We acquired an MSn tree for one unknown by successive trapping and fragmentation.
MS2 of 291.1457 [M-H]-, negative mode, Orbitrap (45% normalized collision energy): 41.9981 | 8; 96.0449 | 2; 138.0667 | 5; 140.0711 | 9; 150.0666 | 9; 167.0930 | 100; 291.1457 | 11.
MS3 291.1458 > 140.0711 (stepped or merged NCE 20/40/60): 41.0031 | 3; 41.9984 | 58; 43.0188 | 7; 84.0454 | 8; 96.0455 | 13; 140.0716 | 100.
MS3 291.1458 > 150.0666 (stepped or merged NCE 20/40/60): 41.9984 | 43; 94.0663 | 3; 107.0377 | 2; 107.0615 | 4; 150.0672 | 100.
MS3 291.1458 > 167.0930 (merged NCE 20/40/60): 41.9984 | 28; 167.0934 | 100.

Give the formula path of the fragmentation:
C14H19N4O3- -(C7H9N3O)-> C7H10NO2-
C14H19N4O3- -(C7H11NO2)-> C7H8N3O-
C14H19N4O3- -(C7H8O2)-> C7H11N4O-
Formula: C14H20N4O3. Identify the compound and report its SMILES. [nH]1nc(C2CCN(C(=O)C3CC4CCC3O4)CC2)[nH]c1=O.
